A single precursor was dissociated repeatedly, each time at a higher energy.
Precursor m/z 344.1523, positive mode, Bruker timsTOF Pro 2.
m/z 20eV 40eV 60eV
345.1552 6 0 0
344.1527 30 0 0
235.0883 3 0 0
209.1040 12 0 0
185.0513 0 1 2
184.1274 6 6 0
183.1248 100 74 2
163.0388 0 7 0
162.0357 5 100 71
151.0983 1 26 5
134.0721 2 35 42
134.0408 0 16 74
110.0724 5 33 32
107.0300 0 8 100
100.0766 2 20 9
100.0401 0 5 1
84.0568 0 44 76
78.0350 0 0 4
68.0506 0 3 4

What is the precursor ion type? [M+H]+. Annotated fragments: 209.1040 C9H13N4O2+, 162.0357 C9H5FNO+, 151.0983 C7H11N4+, 134.0408 C8H5FN+, 100.0766 C5H10NO+, 84.0568 C3H6N3+. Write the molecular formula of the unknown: C17H18FN5O2. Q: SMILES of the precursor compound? COC1CC(c2nc(C)n[nH]2)N(C(=O)c2cc3cc(F)ccc3[nH]2)C1.
